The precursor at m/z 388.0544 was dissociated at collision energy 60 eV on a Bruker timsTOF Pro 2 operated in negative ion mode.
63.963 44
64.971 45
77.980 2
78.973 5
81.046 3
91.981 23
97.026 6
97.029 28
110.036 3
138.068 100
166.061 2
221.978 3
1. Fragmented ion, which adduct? [M-H]-
2. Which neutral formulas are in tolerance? C12H20FNO8S2 (+0.6 ppm), C16H7N9O4 (-1.1 ppm), C15H17ClFN3O4S (+1.1 ppm), C15H15Cl2F2N5O (-1.3 ppm), C20H17Cl2NO3 (+8.0 ppm); 186 CHNOPSFCl formulas within 10 ppm
3. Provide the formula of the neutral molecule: C15H17ClFN3O4S
4. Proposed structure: Cc1noc(C2CCC(CNS(=O)(=O)Cc3ccc(F)c(Cl)c3)O2)n1
